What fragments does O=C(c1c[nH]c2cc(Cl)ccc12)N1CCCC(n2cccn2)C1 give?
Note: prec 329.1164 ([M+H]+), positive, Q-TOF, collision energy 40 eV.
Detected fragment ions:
77.0386  6 <C6H5+>
84.0809  80 <C5H10N+>
91.0544  5
109.0285  9
121.0652  15
150.0110  9 <C8H5ClN+>
152.1188  20 <C8H14N3+>
178.0061  100 <C9H5ClNO+>
185.0274  5
CCS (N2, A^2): 175.2
